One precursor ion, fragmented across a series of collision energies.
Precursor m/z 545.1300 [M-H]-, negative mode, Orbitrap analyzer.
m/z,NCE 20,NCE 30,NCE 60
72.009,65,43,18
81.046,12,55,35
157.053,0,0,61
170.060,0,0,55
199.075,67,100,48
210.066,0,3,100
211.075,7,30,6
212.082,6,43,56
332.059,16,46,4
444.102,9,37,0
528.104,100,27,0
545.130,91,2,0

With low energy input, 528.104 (C25H18ClF3N5O3-) is the prominent product ion; with high energy input, 210.066 (C12H8N3O-) is.
Chemical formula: C25H22ClF3N6O3
Chemotaxonomic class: Carboxylic acids and derivatives / Amino acids, peptides, and analogues
Inferred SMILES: Cc1ccn(-c2cc(Cl)ccc2C(Oc2cc(-c3ccc(CC(N)C(=O)O)cc3)nc(N)n2)C(F)(F)F)n1
Putative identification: Telotristat
